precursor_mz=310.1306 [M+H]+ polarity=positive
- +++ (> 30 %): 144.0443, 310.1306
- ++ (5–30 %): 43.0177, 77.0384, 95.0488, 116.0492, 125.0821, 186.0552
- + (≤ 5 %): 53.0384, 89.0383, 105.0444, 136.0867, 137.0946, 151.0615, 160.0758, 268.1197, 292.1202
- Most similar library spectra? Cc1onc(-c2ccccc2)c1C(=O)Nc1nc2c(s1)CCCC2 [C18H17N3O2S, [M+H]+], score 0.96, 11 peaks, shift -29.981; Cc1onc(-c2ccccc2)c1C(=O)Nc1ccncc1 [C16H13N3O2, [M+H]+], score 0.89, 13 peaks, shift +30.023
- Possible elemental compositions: C8H17ClFN9O (+1.5 ppm), C16H15N5O2 (+2.4 ppm), C15H20ClN3O2 (-3.5 ppm); 17 CHNOPSFCl formulas within 5 ppm
- Candidate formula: C16H15N5O2
- What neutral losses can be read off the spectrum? H2O (water) to 292.1202
- Key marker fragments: 77.0384 = phenyl
- Structure, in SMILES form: Cc1onc(-c2ccccc2)c1C(=O)Nc1nncn1C1CC1
- Which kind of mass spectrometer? Orbitrap ID-X
- Energy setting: merged NCE 20/30/60
